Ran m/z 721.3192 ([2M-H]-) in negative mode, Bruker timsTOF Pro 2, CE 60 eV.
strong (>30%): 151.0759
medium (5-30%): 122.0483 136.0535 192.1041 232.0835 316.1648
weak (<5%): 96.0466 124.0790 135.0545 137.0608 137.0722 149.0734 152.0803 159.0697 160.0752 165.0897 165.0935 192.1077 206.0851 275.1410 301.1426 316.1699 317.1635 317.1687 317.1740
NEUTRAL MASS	361.1638
FORMULA	C18H23N3O5
SMILES	COc1cc(OC)cc(C(C(=O)O)N2CCCC(c3nc(C)no3)C2)c1
